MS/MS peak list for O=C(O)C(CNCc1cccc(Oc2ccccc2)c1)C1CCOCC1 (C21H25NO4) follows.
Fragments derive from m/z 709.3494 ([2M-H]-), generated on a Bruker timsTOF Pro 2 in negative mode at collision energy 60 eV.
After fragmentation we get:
354.1716 100 C21H24NO4-
198.0920 64 C13H12NO-
169.0663 22 C12H9O-
143.0713 17 C7H11O3-
167.0499 8 C12H7O-
93.0350 6 C6H5O-
336.1605 3 C21H22NO3-
122.0603 2 C7H8NO-
196.0764 2 C13H10NO-
210.0915 2 C14H12NO-
182.0723 2 C13H10O-
CCS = 267.5
